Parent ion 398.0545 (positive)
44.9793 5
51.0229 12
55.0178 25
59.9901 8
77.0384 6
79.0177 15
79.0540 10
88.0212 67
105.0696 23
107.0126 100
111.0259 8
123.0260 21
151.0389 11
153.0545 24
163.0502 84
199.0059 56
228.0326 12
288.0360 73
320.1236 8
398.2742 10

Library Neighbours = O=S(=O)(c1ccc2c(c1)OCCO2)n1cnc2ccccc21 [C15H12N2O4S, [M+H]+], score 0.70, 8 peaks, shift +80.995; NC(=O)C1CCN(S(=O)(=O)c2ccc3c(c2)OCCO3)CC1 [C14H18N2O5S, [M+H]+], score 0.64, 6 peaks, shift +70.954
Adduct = [M+H]+
Formula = C17H19NO4S3
Smiles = O=S(=O)(c1ccc2c(c1)OCCO2)N1CCSC(c2cccs2)CC1
Instrument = Orbitrap ID-X, MSn scans merged into one pseudo-MS2
Collision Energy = NCE 20/30/40/60 merged
